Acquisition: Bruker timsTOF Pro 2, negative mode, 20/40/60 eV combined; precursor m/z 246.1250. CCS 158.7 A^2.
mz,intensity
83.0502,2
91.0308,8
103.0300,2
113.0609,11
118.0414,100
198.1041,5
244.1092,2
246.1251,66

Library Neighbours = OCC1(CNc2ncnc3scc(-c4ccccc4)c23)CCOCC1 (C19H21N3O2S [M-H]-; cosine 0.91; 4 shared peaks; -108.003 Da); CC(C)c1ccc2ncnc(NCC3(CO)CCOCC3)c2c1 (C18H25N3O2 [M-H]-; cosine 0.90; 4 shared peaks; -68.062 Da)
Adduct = [M-H]-
Neutral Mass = 247.1321
Candidate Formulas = C13H17N3O2 (+0.8 ppm), C10H18FN3O3 (-3.8 ppm), C11H22NO3P (-5.9 ppm); 6 CHNOPSFCl formulas within 10 ppm
Formula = C13H17N3O2
Fragments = 118.0414 C6H4N3-; 113.0609 C6H9O2-; 91.0308 C5H3N2-
Name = 5-{[3-hydroxy-2-(oxolan-3-yl)propyl]amino}pyridine-2-carbonitrile
Smiles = N#Cc1ccc(NCC(CO)C2CCOC2)cn1
